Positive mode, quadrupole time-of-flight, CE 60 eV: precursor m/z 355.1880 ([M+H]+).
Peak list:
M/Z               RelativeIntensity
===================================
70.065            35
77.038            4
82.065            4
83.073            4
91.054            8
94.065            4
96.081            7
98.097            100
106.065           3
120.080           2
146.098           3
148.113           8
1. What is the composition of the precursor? C18H23N6O2+
2. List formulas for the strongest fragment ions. 98.097 C6H12N+, 96.081 C6H10N+, 70.065 C4H8N+
3. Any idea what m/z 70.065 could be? C4H8N+
4. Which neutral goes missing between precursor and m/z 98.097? C12H11N5O2
5. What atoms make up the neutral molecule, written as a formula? C18H22N6O2
6. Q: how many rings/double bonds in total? 11
7. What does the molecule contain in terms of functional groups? tertiary amine; piperidine; furan
8. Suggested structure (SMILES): CN1CCC(n2nnc3c2CC(c2nc(-c4ccco4)no2)CC3)CC1
